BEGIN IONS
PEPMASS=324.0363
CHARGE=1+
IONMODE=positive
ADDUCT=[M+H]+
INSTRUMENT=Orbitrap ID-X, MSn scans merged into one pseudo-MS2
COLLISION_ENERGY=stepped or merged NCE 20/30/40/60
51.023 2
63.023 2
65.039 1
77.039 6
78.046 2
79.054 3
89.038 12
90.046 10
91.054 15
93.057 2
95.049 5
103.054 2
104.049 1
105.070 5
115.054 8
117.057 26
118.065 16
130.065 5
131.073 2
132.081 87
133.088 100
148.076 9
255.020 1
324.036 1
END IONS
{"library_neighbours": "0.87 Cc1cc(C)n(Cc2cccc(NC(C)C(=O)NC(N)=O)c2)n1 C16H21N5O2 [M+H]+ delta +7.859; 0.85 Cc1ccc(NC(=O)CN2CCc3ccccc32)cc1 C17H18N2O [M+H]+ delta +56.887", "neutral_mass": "323.0286", "formula": "C14H13NO4S2", "precursor_ion": "C14H14NO4S2+", "fragments": "133.088 C9H11N+, 132.081 C9H10N+, 118.065 C8H8N+, 117.057 C8H7N+, 91.054 C7H7+", "smiles": "O=C(O)c1sccc1S(=O)(=O)N1CCCc2ccccc21"}
